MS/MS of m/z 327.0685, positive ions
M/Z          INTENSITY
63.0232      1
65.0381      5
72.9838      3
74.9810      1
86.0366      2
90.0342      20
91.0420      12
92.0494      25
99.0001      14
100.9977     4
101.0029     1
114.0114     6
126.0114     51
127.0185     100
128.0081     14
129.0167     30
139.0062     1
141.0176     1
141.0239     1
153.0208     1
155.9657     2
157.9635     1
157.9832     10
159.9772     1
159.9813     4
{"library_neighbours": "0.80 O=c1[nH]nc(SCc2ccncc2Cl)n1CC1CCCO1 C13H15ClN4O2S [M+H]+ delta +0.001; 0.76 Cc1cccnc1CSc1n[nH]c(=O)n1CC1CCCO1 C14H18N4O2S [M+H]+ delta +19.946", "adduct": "[M+H]+", "neutral_mass": "326.0604", "formula": "C13H15ClN4O2S", "precursor_ion": "C13H16ClN4O2S+", "fragments": "157.9832 C6H5ClNS+, 126.0114 C4H4N3S+, 92.0494 C6H6N+, 91.0420 C6H5N+, 90.0342 C6H4N+", "smiles": "O=c1[nH]nc(SCc2ccc(Cl)cn2)n1CC1CCCO1", "name": "3-{[(5-chloropyridin-2-yl)methyl]sulfanyl}-4-[(oxolan-2-yl)methyl]-4,5-dihydro-1H-1,2,4-triazol-5-one", "instrument": "Bruker timsTOF Pro 2", "collision_energy": "60 eV", "ccs": "168.2"}
